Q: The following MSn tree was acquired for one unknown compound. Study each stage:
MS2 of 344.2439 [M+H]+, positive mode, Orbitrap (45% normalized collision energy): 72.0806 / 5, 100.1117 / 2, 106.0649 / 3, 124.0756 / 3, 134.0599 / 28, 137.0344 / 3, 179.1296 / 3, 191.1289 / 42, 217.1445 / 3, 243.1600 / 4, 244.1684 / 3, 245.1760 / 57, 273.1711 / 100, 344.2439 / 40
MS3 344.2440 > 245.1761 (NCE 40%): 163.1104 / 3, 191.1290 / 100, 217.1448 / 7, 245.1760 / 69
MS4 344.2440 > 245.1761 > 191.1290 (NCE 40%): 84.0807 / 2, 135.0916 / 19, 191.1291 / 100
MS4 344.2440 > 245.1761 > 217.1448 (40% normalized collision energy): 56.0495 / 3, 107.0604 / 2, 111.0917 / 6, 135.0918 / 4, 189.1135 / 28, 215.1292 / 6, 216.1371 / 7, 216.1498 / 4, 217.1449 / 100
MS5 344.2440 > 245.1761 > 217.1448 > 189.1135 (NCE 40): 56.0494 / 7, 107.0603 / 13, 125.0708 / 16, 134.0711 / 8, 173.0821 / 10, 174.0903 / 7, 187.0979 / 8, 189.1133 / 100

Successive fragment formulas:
C19H30N5O+ -(C5H9NO)-> C14H21N4+ -(C4H6)-> C10H15N4+
C19H30N5O+ -(C5H9NO)-> C14H21N4+ -(C2H4)-> C12H17N4+ -(C2H4)-> C10H13N4+
{"formula": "C19H29N5O", "smiles": "O=C(C1CCN(c2cc(N3CCCCC3)ncn2)CC1)N1CCCC1"}
